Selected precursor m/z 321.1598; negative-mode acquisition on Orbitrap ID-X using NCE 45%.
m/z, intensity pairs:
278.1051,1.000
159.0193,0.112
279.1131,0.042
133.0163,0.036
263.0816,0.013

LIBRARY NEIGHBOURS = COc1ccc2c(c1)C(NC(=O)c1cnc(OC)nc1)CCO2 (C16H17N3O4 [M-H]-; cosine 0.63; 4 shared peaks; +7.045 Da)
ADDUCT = [M-H]-
FORMULA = C20H22N2O2
FRAGMENTS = 279.1131 C17H15N2O2-, 278.1051 C17H14N2O2-, 159.0193 C8H3N2O2-
SMILES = CC(C)c1ccc(-c2nc(=O)n(C(C)C)c3ccc(O)cc23)cc1
